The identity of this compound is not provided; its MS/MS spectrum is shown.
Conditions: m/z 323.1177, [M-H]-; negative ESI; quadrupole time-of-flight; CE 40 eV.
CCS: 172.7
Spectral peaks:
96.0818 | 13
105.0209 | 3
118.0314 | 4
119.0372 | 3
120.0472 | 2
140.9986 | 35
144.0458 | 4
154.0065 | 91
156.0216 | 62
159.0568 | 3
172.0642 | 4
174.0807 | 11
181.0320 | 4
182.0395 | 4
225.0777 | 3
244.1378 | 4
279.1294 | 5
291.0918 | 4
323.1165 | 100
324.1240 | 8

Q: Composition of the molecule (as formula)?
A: C16H21ClN2O3
Q: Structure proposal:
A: COc1ccc(Cl)c(N2CCN(CC3CC3C(=O)O)CC2)c1
